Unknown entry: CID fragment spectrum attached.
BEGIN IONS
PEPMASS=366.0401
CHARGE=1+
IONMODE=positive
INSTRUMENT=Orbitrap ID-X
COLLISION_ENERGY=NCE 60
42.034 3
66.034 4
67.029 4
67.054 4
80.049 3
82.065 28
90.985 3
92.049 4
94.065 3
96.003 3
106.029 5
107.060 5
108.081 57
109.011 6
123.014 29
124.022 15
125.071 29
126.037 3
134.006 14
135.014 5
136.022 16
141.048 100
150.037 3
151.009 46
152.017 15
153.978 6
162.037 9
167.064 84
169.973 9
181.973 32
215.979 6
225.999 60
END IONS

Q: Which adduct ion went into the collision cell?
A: [M+H]+
Q: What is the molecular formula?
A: C15H15N3O2S3
Q: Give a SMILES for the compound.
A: c1ccc2nc(S(=O)(=O)CCSc3nc(C)cc(C)n3)sc2c1
